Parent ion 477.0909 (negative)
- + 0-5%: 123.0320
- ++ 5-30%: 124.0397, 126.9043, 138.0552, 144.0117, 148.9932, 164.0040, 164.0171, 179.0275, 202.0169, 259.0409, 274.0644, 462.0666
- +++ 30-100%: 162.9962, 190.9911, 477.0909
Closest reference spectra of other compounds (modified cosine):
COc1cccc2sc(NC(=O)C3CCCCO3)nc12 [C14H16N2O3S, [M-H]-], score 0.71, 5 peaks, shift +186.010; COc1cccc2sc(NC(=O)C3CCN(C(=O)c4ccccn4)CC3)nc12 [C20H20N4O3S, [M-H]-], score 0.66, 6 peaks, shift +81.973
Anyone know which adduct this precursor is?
[M-H]-
Formula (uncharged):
C20H22N4O6S2
Major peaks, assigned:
202.0169 C7H8NO4S-; 162.9962 C7H3N2OS-; 124.0397 C6H6NO2-
Which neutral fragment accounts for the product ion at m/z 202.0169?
C13H13N3O2S
Structure, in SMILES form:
COc1ccc2nc(NC(=O)C3CCCN3S(=O)(=O)c3cc(C(=O)OC)n(C)c3)sc2c1
MS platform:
Orbitrap ID-X
Energy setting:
stepped or merged NCE 20/45/60
